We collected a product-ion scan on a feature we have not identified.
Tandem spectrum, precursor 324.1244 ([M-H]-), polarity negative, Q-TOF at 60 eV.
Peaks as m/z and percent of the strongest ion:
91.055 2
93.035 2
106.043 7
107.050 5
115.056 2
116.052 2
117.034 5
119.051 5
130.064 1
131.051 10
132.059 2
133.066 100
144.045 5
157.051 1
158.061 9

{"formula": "C19H19NO4", "smiles": "O=C(O)c1cccc(CCNC(=O)C2COc3ccccc3C2)c1", "name": "3-{2-[(3,4-dihydro-2H-1-benzopyran-3-yl)formamido]ethyl}benzoic acid"}
